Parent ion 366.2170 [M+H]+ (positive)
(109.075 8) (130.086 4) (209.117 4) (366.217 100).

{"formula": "C22H27N3O2", "rdbe": "11", "groups": "amide; benzene ring; pyridine", "smiles": "Cc1ccc2c(C(=O)N3CCCCCC3)cc(NC(=O)C3CCC3)cc2n1", "name": "N-[5-(AZEPANE-1-CARBONYL)-2-METHYLQUINOLIN-7-YL]CYCLOBUTANECARBOXAMIDE", "instrument": "Orbitrap ID-X", "collision_energy": "NCE 20%"}
